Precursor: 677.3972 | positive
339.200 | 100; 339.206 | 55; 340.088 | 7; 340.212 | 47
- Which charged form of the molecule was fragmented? [2M+H]+
- Which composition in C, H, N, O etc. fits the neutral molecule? C16H26N4O4
- Instrument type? Bruker timsTOF Pro 2
- Energy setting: 20 eV
- CCS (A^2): 250.7
